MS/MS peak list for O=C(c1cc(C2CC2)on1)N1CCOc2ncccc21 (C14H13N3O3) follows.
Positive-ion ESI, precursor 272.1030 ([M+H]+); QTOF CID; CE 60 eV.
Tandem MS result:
- High [above 30% of base peak]: 136.040 [C7H6NO2+],121.040 [C6H5N2O+],95.037 [C5H5NO+],80.050 [C5H6N+],93.045 [C5H5N2+],135.056 [C7H7N2O+],94.029 [C5H4NO+],103.030 [C6H3N2+]
